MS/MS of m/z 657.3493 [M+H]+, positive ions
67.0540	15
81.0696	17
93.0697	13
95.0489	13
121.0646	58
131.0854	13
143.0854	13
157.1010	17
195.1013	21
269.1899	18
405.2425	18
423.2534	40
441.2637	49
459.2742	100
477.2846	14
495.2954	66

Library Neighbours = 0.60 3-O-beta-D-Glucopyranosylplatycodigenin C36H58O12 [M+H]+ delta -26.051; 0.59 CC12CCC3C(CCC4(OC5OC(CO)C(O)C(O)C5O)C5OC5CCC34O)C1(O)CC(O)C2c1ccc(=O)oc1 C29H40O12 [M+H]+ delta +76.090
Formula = C33H52O13
Fragments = 495.2954 C27H43O8+; 459.2742 C27H39O6+; 121.0646 C8H9O+
Smiles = C1C=C2CC(O)CC(O)C2(C)C2C(O)CC3(C)C(CC(O)C3C(C)(O)C(=O)C3CC3(CO)COC3OC(CO)C(O)C(O)C3O)C12
Instrument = Orbitrap ID-X
Collision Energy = stepped or merged NCE 15/20/60
